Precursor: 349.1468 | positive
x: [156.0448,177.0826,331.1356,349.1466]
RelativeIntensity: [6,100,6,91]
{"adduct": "[M+H]+", "neutral_mass": "348.1386", "candidate_formulas": "C14H22ClF5N2 (+1.0 ppm), C20H17FN4O (+2.5 ppm), C20H25FS2 (+3.9 ppm), C10H23F3N6S2 (+5.0 ppm), C18H27Cl2FO (-8.0 ppm); 72 CHNOPSFCl formulas within 10 ppm", "formula": "C20H17FN4O", "fragments": "331.1356 C20H16FN4+; 177.0826 C10H10FN2+; 156.0448 C10H6NO+", "smiles": "Cn1c(CCNC(=O)c2ccc3ncccc3c2)nc2c(F)cccc21", "instrument": "Bruker timsTOF Pro 2", "collision_energy": "20 eV", "ccs": "186.2"}
